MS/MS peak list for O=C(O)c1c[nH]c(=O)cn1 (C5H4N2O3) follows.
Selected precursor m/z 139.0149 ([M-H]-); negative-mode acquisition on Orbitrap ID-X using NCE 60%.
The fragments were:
{"mz_values": [41.9982,67.0298,95.0247,50.0032,65.0141,68.0138,40.0189,44.0138], "intensity_values": [1.00,0.83,0.45,0.40,0.32,0.22,0.20,0.07], "ion": ["CNO-","C3H3N2-","C4H3N2O-","","C3HN2-","","",""]}
